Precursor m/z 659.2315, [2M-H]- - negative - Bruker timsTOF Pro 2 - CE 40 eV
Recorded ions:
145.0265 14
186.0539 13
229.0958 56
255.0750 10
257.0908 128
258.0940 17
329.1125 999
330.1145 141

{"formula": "C15H17F3N2O3", "precursor_ion": "C30H33F6N4O6-", "fragments": "257.0908 C12H12F3N2O-, 229.0958 C11H12F3N2-", "rdbe": "7", "smiles": "O=C(O)CCN1CCN(C(=O)c2ccc(C(F)(F)F)cc2)CC1"}
